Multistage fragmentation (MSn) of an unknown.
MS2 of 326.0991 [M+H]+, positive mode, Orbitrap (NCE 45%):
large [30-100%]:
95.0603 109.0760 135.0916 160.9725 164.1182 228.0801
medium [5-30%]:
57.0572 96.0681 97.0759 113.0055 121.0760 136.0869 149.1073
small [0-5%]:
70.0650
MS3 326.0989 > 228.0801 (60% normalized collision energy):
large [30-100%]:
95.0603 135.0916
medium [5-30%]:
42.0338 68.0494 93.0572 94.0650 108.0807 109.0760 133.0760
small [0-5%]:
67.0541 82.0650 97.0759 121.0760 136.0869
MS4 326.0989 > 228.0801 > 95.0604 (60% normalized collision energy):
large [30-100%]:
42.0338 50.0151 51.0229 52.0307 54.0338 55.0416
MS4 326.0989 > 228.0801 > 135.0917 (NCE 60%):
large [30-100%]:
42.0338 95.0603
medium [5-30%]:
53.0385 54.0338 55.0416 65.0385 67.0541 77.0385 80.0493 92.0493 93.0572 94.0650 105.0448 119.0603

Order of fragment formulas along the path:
C14H20N3O2S2+ -(C5H6S)-> C9H14N3O2S+ -(C4H7NO2S)-> C5H7N2+
C14H20N3O2S2+ -(C5H6S)-> C9H14N3O2S+ -(CH3NO2S)-> C8H11N2+
1. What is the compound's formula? C14H19N3O2S2
2. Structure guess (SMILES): Cc1ccc(S(=O)(=O)N2CCCC(c3ccn(C)n3)C2)s1
